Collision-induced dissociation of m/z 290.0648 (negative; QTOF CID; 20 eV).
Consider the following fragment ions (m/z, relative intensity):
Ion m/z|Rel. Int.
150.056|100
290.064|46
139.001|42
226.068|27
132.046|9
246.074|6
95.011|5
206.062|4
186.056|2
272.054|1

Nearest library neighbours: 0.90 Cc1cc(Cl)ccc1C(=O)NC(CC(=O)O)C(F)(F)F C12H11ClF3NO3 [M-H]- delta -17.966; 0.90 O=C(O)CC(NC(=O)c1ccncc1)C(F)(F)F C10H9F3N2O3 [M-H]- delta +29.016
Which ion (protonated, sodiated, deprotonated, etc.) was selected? [M-H]-
Which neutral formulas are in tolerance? C12H12F3NO4 (+0.8 ppm), C18H13NOS (+1.0 ppm), C15H14FNO2S (-2.9 ppm), C13H8F3N5 (-3.8 ppm), C7H15F2N3O5S (+7.0 ppm); 42 CHNOPSFCl formulas within 10 ppm
MolecularFormula: C12H12F3NO4
Which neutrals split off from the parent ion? CO2 (carbon dioxide) to 246.074
Predicted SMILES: c1c(C)ccc(C(=O)NC(CC(=O)O)C(F)(F)F)c1O
